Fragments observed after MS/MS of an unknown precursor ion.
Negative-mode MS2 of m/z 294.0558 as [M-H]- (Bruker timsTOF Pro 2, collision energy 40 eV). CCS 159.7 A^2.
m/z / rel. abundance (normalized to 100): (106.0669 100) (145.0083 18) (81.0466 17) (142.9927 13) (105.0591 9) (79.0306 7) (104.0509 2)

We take [M-H]-, so the intact neutral weighs 294.0558 + 1.0073 = 295.0631 Da.
Of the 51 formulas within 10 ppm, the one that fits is C12H13N3O4S (+1.4 ppm, RDBE 8).
Identify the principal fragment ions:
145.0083 C4H5N2O2S-, loss of C8H7NO2
142.9927 C4H3N2O2S-, loss of C8H9NO2
106.0669 C7H8N-, loss of C5H4N2O4S
105.0591 C7H7N-, loss of C5H5N2O4S
81.0466 C4H5N2-, loss of C8H7NO4S
Result: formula C12H13N3O4S, SMILES Cc1ccc(NS(=O)(=O)c2cnn(C)c2)cc1C(=O)O
